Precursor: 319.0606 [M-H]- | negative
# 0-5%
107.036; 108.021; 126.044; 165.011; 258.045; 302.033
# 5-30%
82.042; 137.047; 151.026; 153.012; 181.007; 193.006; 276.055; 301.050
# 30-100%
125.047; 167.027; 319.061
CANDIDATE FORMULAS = C14H13ClN4O3 (+0.8 ppm), C19H12O5 (-1.9 ppm), C7H9F5N6O3 (+7.0 ppm); 91 CHNOPSFCl formulas within 10 ppm
FORMULA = C14H13ClN4O3
FRAGMENTS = 276.055 C13H11ClN3O2-, 193.006 C10H6ClO2-, 181.007 C9H6ClO2-, 167.027 C9H8ClO-, 125.047 C4H5N4O-
SMILES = NC(=O)c1[nH]ncc1NC(=O)C1COc2ccc(Cl)cc2C1
INSTRUMENT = Bruker timsTOF Pro 2
COLLISION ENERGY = 20/40/60 eV combined
CCS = 173.6
